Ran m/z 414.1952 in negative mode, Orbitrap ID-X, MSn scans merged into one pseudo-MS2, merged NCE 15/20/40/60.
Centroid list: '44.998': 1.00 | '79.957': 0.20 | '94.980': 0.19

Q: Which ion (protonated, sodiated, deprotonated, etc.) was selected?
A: [M+HCOO]-
Q: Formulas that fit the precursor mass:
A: C11H27N7O7 (-0.5 ppm), C12H26ClF2N9 (+0.6 ppm), C20H24FN5O (+1.4 ppm), C17H25F2N5O2 (-1.7 ppm), C16H32FNO5S (-4.1 ppm); 22 CHNOPSFCl formulas within 5 ppm
Q: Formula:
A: C20H24FN5O
Q: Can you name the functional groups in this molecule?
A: amide, tertiary amine, benzene ring, piperazine, aryl fluoride
Q: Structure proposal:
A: O=C(CN1CCN(c2ccc(C3CC3)nn2)CC1)NCc1ccc(F)cc1
Q: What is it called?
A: 2-[4-(6-cyclopropylpyridazin-3-yl)piperazin-1-yl]-N-[(4-fluorophenyl)methyl]acetamide
